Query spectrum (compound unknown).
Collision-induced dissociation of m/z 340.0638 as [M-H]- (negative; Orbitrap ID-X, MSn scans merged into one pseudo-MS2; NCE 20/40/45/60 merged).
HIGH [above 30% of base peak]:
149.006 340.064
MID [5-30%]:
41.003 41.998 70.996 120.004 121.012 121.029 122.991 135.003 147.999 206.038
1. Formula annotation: C18H15NO4S
2. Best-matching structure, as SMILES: COC(=O)c1ccc(C(=O)NCc2cc(-c3ccoc3)cs2)cc1
